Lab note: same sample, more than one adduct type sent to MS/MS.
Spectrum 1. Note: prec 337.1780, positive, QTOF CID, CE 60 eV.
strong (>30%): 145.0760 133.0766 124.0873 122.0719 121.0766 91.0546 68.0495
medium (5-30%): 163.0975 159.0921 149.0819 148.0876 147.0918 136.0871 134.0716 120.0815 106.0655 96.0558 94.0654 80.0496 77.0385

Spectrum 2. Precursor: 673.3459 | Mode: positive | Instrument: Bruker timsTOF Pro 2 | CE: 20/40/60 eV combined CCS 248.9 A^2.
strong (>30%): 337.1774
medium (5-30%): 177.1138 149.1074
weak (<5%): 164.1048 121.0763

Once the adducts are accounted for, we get 336.1707 from 337.1780 as [M+H]+; 336.1693 from 673.3459 as [2M+H]+.
Formula	C18H20N6O
Fragments	from the [M+H]+ precursor, 124.0873 C6H10N3+; 122.0719 C6H8N3+; 121.0766 C7H9N2+; 91.0546 C7H7+; 68.0495 C4H6N+
Smiles	Cc1ccc(-c2noc(CN3CCn4c(nnc4C4CC4)C3)n2)cc1
